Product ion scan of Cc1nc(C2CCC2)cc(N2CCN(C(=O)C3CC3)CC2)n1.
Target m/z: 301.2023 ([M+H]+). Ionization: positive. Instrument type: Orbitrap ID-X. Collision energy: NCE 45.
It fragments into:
30-100%: m/z 273.1708
5-30%: m/z 138.0912 205.1447 301.2021
0-5%: m/z 69.0334 70.0650 162.1025 233.1760
